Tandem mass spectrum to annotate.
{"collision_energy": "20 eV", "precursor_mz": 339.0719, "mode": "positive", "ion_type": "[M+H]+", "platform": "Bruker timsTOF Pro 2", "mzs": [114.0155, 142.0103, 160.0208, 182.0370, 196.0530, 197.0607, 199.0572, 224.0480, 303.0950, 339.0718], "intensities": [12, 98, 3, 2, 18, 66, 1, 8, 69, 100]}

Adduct [M+H]+ -> M = 339.0719 - 1.0073 = 338.0646 Da
Of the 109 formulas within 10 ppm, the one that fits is C16H13ClF2N2O2 (+3.7 ppm, RDBE 10).
MS2 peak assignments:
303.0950 C16H13F2N2O2+, loss of hydrogen chloride (ClH)
224.0480 C11H11ClNO2+, loss of C5H3F2N
142.0103 C6H2F2NO+, loss of C10H12ClNO
114.0155 C5H2F2N+, loss of C11H12ClNO2
Note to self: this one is c1cc(OC)c2c(c1Cl)CCCN2C(=O)c1ncc(F)cc1F, C16H13ClF2N2O2.
